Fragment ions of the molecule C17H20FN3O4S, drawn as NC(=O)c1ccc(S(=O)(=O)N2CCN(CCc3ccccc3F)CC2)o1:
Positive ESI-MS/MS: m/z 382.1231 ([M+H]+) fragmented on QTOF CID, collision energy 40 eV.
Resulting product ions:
**+++ over 30%** 123.061, 103.055, 99.093
**++ 5 to 30%** 382.125, 207.130, 164.088, 98.085
**+ up to 5%** 205.114
